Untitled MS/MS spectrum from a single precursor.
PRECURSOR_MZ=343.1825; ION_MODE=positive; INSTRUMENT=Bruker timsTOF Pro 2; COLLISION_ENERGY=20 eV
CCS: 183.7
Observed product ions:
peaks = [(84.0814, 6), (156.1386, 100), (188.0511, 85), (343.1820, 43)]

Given [M+H]+, one obtains M = 343.1825 - 1.0073 = 342.1752 Da.
45 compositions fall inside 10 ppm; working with C20H23FN2O2 (+2.5 ppm; RDBE 10).
Top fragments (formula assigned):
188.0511 C11H7FNO+, loss of C9H17NO
156.1386 C9H18NO+, loss of C11H6FNO
84.0814 C5H10N+, loss of C15H14FNO2; tetrahydropyridinium (piperidine type)
Fragment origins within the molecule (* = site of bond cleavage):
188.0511 *C(=O)c1c[nH]cc1-c1ccc(F)cc1
156.1386 *N1CCC(OC2CCC2)CC1
84.0814 *C1CCN(*)CC1
Here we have 4-cyclobutoxy-1-[4-(4-fluorophenyl)-1H-pyrrole-3-carbonyl]piperidine, C20H23FN2O2, whose SMILES is O=C(c1c[nH]cc1-c1ccc(F)cc1)N1CCC(OC2CCC2)CC1.
